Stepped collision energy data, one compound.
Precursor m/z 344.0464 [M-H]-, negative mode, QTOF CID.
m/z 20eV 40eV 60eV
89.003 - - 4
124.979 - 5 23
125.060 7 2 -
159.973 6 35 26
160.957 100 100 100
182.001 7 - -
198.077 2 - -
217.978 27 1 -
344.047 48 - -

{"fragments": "217.978 C8H6Cl2NO2-; 160.957 C6H3Cl2O-; 124.979 C6H2ClO-", "formula": "C15H17Cl2NO4", "smiles": "O=C(COc1cc(Cl)ccc1Cl)NC1CCC(C(=O)O)CC1", "name": "4-[2-(2,5-dichlorophenoxy)acetamido]cyclohexane-1-carboxylic acid"}
